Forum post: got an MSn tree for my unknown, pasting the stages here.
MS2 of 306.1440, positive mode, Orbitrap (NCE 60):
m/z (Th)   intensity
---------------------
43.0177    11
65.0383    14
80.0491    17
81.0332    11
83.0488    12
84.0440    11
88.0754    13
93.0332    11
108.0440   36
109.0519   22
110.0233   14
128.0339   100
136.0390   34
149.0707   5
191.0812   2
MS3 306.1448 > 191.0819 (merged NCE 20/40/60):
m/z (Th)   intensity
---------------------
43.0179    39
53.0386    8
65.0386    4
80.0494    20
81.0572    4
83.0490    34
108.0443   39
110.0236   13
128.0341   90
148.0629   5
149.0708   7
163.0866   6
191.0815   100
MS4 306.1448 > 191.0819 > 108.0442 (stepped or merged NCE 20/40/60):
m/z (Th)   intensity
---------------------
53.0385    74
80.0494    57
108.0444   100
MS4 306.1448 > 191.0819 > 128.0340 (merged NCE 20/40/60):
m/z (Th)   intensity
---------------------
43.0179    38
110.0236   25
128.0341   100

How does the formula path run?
C15H20N3O4+ -(C5H9NO2)-> C10H11N2O2+ -(C4H5NO)-> C6H6NO+
adduct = [M+H]+
formula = C15H19N3O4
smiles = Cc1cc(C(=O)NCC(c2ccco2)N2CCOCC2)no1
